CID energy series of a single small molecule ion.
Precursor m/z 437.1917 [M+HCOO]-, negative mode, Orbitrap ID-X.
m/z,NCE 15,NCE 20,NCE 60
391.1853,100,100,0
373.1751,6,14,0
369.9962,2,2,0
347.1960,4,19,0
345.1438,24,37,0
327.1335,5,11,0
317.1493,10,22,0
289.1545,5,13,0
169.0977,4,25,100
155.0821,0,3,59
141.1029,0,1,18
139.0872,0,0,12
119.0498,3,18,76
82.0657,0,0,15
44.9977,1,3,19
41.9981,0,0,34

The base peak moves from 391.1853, C20H27N2O6-, at the lowest energy to 169.0977, C8H13N2O2-, at the highest.
Which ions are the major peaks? 391.1853 C20H27N2O6-, 373.1751 C20H25N2O5-, 347.1960 C19H27N2O4-, 345.1438 C18H21N2O5-, 327.1335 C18H19N2O4-, 317.1493 C17H21N2O4-, 289.1545 C16H21N2O3-, 169.0977 C8H13N2O2-
Elemental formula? C20H28N2O6
Suggested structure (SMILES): CCOC(=O)C1OC1C(=O)NC(CC(C)C)C(=O)NCCc1ccc(O)cc1
Annotated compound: JPM-OEt
